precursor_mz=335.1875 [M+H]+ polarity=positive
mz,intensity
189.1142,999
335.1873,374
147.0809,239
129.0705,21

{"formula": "C20H22N4O", "precursor_ion": "C20H23N4O+", "smiles": "N#Cc1ccc(N2CCN(C(=O)CCCc3ccccc3)CC2)cn1", "instrument": "Bruker timsTOF Pro 2", "collision_energy": "20 eV", "ccs": "173.5"}
